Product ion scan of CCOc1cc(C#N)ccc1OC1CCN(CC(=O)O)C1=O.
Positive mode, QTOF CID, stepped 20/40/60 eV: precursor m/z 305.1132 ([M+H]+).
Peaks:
[68.050,4] (C4H6N+); [88.040,46] (C3H6NO2+); [96.045,12] (C5H6NO+); [97.053,19] (C5H7NO+); [98.060,22] (C5H8NO+); [125.048,5] (C6H7NO2+);
[142.051,6] (C6H8NO3+); [143.058,100]; [171.090,6]; [176.072,4] (C10H10NO2+); [202.088,4] (C12H12NO2+); [231.077,13] (C12H11N2O3+);
[231.114,22] (C13H15N2O2+); [259.108,31] (C14H15N2O3+); [277.083,18] (C13H13N2O5+); [305.114,39] (C15H17N2O5+)
Ion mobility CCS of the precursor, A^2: 172.5
